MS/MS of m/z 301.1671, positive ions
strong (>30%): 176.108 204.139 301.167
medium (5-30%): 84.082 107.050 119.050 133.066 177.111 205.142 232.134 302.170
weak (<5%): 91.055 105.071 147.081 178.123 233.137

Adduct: [M+H]+
Candidate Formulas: C14H25N2O3P (-1.5 ppm), C16H20N4O2 (+4.0 ppm), C8H25ClN8S (-4.4 ppm); 25 CHNOPSFCl formulas within 10 ppm
Formula: C16H20N4O2
Smiles: Cc1nnc(CC2CCC(NC(=O)c3cccnc3C)C2)o1
Instrument: Bruker timsTOF Pro 2
Collision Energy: 20/40/60 eV combined
Ccs: 179.4
